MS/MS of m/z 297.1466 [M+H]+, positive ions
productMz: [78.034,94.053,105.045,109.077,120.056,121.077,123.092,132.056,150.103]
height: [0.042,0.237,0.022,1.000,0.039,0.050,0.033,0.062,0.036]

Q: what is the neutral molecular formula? C15H16N6O. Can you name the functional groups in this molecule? tertiary amine; pyridine; imidazole. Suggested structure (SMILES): Cn1cnc2c1CCN(Cc1nc(-c3cccnc3)no1)C2. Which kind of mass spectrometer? Bruker timsTOF Pro 2. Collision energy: 60 eV. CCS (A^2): 164.7.
